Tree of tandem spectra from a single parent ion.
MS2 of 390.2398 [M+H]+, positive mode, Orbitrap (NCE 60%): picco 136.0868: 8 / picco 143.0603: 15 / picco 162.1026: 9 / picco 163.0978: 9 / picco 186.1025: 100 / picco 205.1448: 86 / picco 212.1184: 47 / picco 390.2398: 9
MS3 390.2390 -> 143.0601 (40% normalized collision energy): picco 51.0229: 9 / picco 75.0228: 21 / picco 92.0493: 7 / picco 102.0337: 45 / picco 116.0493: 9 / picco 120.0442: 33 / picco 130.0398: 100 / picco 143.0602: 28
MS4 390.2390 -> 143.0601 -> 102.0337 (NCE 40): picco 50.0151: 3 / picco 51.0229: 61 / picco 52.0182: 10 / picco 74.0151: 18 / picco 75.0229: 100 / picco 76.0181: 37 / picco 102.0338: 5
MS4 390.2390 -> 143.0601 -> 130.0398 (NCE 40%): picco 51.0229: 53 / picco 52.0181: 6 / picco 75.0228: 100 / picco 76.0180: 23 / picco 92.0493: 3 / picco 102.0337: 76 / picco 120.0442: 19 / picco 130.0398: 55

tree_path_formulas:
C22H28N7+ -(C13H21N5)-> C9H7N2+ -(C2H3N)-> C7H4N+
{"formula": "C22H27N7", "smiles": "n1c(N2CCN(c3cc(C)nc(N4CCCC4)n3)CC2)c(C)nc2ccccc12", "name": "2-methyl-3-{4-[6-methyl-2-(pyrrolidin-1-yl)pyrimidin-4-yl]piperazin-1-yl}quinoxaline"}
